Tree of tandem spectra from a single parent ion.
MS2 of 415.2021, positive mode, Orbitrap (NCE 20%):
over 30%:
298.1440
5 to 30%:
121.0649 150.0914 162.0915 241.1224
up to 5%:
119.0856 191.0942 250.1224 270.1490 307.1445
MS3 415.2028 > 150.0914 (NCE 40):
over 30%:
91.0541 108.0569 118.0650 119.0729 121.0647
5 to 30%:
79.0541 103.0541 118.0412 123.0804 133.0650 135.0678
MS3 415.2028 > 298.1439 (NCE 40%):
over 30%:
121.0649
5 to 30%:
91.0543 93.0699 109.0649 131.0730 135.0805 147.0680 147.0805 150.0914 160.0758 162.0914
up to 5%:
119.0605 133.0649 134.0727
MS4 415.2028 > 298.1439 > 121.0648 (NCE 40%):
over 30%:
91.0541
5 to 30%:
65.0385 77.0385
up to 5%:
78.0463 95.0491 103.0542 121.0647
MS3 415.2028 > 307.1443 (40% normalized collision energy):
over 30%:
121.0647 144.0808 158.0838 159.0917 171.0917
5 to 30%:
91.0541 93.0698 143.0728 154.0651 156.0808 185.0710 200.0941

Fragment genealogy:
C26H27N2O3+ -(C17H15NO2)-> C9H12NO+
C26H27N2O3+ -(C8H7N)-> C18H20NO3+ -(C10H11NO2)-> C8H9O+
C26H27N2O3+ -(C7H8O)-> C19H19N2O2+
Note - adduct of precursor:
[M+H]+
What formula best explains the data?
C26H26N2O3
Report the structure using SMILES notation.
COc1ccc(C(CNC(=O)COc2ccccc2C)c2c[nH]c3ccccc23)cc1
